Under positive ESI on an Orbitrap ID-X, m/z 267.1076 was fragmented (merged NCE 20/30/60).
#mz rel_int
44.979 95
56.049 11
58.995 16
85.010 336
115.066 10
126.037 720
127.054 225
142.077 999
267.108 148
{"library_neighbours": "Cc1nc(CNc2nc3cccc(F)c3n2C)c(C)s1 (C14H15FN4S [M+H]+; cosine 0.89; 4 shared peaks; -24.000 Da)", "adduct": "[M+H]+", "formula": "C12H15FN4S", "smiles": "CCc1ncnc(NCc2sc(C)nc2C)c1F"}
